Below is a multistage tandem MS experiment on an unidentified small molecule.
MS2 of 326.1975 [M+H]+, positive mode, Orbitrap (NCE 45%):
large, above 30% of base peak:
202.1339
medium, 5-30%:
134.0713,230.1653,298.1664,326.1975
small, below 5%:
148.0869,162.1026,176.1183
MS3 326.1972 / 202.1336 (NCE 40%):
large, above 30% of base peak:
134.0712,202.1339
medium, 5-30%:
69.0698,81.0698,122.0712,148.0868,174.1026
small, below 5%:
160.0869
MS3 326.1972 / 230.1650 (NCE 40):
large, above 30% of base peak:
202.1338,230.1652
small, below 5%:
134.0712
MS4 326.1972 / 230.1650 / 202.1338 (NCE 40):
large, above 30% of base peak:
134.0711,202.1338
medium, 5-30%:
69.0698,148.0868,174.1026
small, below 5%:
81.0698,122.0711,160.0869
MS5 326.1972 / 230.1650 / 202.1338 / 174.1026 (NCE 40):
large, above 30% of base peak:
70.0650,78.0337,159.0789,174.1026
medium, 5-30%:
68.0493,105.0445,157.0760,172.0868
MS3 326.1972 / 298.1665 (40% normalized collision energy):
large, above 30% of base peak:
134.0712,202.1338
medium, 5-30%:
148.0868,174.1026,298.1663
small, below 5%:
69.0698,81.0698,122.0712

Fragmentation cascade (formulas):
C18H24N5O+, minus C6H8N2O gives C12H16N3+
C18H24N5O+, minus C4H4N2O gives C14H20N3+, minus C2H4 gives C12H16N3+, minus C2H4 gives C10H12N3+
C18H24N5O+, minus C2H4 gives C16H20N5O+
Q: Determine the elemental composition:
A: C18H23N5O
Q: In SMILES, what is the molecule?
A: c1cnc(OCC2CCN(c3cc(C4CCC4)ncn3)CC2)cn1
Q: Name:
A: 4-cyclobutyl-6-{4-[(pyrazin-2-yloxy)methyl]piperidin-1-yl}pyrimidine
